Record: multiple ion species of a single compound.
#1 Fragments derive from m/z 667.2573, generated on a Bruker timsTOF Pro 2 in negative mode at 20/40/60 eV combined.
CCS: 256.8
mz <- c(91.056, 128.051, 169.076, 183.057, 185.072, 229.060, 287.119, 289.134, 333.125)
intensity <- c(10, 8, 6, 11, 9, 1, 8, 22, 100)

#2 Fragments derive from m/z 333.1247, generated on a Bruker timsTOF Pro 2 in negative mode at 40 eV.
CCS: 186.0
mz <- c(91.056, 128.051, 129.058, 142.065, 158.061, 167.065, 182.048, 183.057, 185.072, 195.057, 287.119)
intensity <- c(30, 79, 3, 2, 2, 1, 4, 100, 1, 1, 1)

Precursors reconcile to 334.1323 from 667.2573 as [2M-H]-; 334.1320 from 333.1247 as [M-H]-.
{"formula": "C20H18N2O3", "fragments": "from the [2M-H]- precursor, 333.125 C20H17N2O3-, 289.134 C19H17N2O-, 185.072 C11H9N2O-, 183.057 C11H7N2O-, 91.056 C7H7-", "smiles": "c1ccccc1CCN(CC(=O)O)C(=O)c1cccc2cnccc12", "name": "2-[1-(isoquinolin-5-yl)-N-(2-phenylethyl)formamido]acetic acid"}
